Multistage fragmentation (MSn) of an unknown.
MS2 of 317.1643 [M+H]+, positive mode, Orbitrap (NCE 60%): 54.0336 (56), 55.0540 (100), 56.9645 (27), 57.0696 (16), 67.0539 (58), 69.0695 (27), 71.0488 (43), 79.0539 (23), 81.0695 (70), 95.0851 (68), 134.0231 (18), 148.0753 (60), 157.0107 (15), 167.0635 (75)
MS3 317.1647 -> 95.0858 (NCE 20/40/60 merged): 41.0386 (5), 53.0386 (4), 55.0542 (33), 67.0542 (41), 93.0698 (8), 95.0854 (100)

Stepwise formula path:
C13H25N4O3S+ -(C6H14N4O3S)-> C7H11+
Composition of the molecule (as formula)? C13H24N4O3S
Elucidated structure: CCC(CC)C1CC(NS(=O)(=O)c2cn(C)nn2)CCO1
